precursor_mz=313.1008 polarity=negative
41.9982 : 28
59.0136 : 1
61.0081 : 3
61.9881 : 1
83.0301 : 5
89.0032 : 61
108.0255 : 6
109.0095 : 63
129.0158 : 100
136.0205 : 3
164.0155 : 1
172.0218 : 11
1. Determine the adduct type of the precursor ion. [M-H]-
2. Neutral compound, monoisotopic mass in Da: 314.1078
3. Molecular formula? C14H16F2N2O4
4. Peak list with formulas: 172.0218 C7H4F2NO2-; 129.0158 C6H3F2O-; 109.0095 C6H2FO-; 89.0032 C6HO-; 41.9982 CNO-
5. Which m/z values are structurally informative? 41.9982 = cyanate
6. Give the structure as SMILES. O=C(NCCC(=O)N1CCOCC1)c1c(F)ccc(O)c1F
7. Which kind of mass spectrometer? Orbitrap ID-X
8. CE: NCE 60
